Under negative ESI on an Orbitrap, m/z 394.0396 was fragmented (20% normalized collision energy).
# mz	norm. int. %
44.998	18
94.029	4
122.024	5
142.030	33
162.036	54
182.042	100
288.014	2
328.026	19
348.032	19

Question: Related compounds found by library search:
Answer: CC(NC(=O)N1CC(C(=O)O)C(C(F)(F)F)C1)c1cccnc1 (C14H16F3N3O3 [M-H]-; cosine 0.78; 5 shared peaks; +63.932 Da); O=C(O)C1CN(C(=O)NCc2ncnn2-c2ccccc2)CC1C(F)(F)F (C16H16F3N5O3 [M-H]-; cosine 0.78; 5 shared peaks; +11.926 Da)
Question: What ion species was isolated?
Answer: [M+HCOO]-
Question: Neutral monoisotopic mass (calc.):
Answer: 349.0418
Question: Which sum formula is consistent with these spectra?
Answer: C14H14F3NO2S2
Question: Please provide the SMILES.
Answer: O=C(CCC(F)(F)F)NCC(O)c1ccc(-c2ccsc2)s1
